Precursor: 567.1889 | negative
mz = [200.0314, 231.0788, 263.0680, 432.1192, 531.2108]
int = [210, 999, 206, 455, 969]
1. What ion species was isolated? [M+Cl]-
2. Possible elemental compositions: C20H38FN2O11P (-0.4 ppm), C29H27F3N6O (-0.6 ppm), C24H39ClFN4O2PS (-1.7 ppm), C22H39ClF2N2O6S (+1.8 ppm), C23H37F5N2O2S2 (-4.1 ppm); 198 CHNOPSFCl formulas within 5 ppm
3. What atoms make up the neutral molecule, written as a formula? C29H27F3N6O
4. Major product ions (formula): 531.2108 C29H26F3N6O-
5. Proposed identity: Ponatinib
6. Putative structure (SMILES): Cc1ccc(C(=O)Nc2ccc(CN3CCN(C)CC3)c(C(F)(F)F)c2)cc1C#Cc1cnc2cccnn12
7. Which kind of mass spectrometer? Orbitrap ID-X, MSn scans merged into one pseudo-MS2
8. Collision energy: merged NCE 15/20/40/60
